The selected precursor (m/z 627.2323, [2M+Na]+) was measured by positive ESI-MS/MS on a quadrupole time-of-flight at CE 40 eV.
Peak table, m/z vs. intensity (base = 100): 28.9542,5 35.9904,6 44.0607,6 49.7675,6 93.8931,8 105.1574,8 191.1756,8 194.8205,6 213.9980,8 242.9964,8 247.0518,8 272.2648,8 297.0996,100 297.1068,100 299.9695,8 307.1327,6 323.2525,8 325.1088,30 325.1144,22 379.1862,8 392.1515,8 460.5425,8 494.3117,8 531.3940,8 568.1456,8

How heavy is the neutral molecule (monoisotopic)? 302.1201
Main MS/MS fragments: 44.0607 C3H8+
What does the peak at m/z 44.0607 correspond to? C3H8+
Formula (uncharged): C15H18N4OS
Number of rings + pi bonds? 9
Which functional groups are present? urea, benzene ring, pyrrolidine
Candidate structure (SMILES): Cc1ccc(C)c(C2CCCN2C(=O)Nc2cnns2)c1
